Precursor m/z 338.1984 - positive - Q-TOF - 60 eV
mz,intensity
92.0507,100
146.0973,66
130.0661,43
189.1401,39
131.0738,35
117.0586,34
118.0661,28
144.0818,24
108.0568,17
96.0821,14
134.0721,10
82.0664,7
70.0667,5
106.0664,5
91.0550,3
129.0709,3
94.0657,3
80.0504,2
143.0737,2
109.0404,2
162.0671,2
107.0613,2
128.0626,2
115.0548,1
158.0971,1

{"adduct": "[M+H]+", "fragments": "189.1401 C12H17N2+; 146.0973 C10H12N+; 144.0818 C10H10N+; 131.0738 C9H9N+; 130.0661 C9H8N+; 118.0661 C8H8N+; 117.0586 C8H7N+; 92.0507 C6H6N+", "formula": "C19H23N5O", "rdbe": "11", "groups": "tertiary amine, pyridine, piperidine, pyrazole", "smiles": "c1ncccc1CC1CCN(Cc2cc(-c3cnn(C)c3)no2)CC1"}
